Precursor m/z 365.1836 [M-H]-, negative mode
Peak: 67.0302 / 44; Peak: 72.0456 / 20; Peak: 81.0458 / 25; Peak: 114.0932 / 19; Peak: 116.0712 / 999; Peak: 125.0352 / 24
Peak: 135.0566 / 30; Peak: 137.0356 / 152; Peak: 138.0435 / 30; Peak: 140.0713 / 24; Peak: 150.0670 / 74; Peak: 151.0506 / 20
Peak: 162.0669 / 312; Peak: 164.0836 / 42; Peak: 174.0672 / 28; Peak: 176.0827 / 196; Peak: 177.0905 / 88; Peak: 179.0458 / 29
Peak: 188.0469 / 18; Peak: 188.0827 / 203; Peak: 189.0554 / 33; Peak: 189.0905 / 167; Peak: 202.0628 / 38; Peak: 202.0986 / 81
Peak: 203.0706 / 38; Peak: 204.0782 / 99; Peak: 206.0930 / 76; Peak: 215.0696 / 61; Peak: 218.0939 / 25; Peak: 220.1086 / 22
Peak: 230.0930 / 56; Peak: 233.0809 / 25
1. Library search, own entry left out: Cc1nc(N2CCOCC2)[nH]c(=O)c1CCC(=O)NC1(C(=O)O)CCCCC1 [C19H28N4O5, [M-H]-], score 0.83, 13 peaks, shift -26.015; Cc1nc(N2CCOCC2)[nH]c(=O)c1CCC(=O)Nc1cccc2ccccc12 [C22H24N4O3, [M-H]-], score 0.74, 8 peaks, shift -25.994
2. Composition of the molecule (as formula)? C17H26N4O5
3. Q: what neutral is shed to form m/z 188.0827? C7H15NO4
4. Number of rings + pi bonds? 7
5. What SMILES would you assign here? O=C(CCc1c(C)nc(N2CCOCC2)[nH]c1=O)N(CCC)CC(=O)O
6. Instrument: Bruker timsTOF Pro 2
7. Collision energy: 60 eV
8. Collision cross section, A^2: 193.5
